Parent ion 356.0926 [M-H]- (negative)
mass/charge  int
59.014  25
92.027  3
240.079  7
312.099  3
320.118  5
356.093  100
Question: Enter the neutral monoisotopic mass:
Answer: 357.1011
Question: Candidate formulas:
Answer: C11H21Cl2F4N3O (+0.3 ppm), C16H21Cl2N3O2 (-3.4 ppm), C12H24NO7PS (-3.5 ppm), C9H20ClF4N5OS (-4.0 ppm); 51 CHNOPSFCl formulas within 5 ppm
Question: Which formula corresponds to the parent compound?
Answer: C16H21Cl2N3O2
Question: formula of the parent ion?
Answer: C16H20Cl2N3O2-
Question: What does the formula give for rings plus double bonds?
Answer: 7
Question: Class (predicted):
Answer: Organoheterocyclic compounds > Benzimidazoles
Question: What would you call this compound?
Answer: Bendamustine
Question: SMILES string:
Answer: Cn1c(CCCC(=O)O)nc2cc(N(CCCl)CCCl)ccc21
Question: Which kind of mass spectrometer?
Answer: Orbitrap ID-X
Question: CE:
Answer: NCE 20/30/60 merged
